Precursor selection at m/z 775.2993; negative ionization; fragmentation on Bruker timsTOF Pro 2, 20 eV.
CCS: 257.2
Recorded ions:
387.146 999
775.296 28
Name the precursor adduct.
[2M-H]-
Elemental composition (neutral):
C22H20N4O3
Assign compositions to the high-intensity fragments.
387.146 C22H19N4O3-
